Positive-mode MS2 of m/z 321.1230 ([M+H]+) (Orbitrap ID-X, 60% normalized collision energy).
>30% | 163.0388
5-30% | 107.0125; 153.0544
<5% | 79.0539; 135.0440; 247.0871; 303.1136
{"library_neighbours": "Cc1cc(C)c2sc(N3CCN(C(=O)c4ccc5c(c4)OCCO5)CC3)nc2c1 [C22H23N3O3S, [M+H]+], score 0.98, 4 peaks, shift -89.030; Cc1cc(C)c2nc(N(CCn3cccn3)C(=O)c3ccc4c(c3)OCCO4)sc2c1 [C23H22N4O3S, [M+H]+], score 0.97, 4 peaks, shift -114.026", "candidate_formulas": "C19H16N2O3 (-1.2 ppm), C10H18FN6O3P (-1.5 ppm), C9H22FN2O7P (+2.7 ppm), C14H25ClN2S2 (+3.0 ppm); 28 CHNOPSFCl formulas within 5 ppm", "formula": "C19H16N2O3", "fragments": "163.0388 C9H7O3+, 107.0125 C6H3O2+, 79.0539 C6H7+", "smiles": "Cc1ccc2cccc(NC(=O)c3ccc4c(c3)OCCO4)c2n1"}
